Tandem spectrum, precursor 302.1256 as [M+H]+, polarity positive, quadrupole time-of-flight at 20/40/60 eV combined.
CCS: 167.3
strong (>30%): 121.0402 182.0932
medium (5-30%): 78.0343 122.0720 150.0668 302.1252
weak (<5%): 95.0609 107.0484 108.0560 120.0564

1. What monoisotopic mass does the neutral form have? 301.1175
2. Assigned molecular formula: C14H15N5O3
3. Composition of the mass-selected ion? C14H16N5O3+
4. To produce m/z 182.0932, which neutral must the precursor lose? C6H4N2O
5. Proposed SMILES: COC(=O)C1CCc2nnc(C(=O)Nc3ccccn3)n2C1
